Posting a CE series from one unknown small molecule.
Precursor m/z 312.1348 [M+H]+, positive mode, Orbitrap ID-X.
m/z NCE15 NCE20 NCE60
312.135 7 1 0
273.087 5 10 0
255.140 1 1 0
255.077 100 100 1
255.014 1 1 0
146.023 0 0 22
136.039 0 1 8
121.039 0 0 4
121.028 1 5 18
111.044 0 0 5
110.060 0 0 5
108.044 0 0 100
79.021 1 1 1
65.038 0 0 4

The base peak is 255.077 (C14H11N2O3+) when the collision energy is low and 108.044 (C6H6NO+) when it is high.
Q: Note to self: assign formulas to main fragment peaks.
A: 255.077 C14H11N2O3+; 146.023 C8H4NO2+; 121.028 C7H5O2+; 108.044 C6H6NO+
Q: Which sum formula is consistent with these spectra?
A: C17H17N3O3
Q: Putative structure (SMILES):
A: Cn1c(C(=O)Nc2ccc(C(=O)NC3CC3)cc2)cccc1=O
